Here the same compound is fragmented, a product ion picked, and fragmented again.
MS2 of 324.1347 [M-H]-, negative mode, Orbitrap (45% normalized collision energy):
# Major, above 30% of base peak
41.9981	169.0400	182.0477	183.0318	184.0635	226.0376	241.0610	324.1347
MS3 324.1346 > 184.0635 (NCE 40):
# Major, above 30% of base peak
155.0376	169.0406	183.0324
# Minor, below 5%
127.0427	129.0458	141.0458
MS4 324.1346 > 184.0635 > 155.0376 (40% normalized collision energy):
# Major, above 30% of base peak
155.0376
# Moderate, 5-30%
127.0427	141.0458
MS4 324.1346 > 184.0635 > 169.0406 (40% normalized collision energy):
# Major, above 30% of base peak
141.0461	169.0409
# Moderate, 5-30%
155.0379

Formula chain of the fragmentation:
C18H18N3O3- -(C7H10NO2)-> C11H8N2O- -(CH3N)-> C10H5NO-
C18H18N3O3- -(C7H10NO2)-> C11H8N2O- -(CH3)-> C10H5N2O-
1. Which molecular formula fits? C18H19N3O3
2. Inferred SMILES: COc1ccc2nccc(C(=O)Nc3cc(C(C)(C)C)no3)c2c1
